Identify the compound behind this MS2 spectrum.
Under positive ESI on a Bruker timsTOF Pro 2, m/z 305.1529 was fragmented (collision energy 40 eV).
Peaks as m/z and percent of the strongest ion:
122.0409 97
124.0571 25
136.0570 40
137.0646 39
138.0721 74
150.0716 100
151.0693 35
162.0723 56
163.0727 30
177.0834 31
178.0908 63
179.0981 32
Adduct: [M+H]+. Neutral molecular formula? C14H17FN6O. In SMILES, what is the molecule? Cc1nnnn1CC(=O)N1CCN(c2ccc(F)cc2)CC1.
